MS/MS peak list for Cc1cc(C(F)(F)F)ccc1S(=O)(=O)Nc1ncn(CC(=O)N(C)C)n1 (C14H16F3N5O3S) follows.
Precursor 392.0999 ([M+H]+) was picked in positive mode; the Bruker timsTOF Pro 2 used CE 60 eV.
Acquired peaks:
+++ [>30%]:
86.061 [C4H8NO+],97.051 [C3H5N4+],109.045,159.042 [C8H6F3+]
++ [5-30%]:
72.045 [C3H6NO+],85.051 [C2H5N4+],98.060,169.097,173.058,181.058,187.048,214.059,239.055
+ [<5%]:
100.088,119.029 [C8H4F+],128.082,139.035 [C8H5F2+],147.036,199.049,253.070
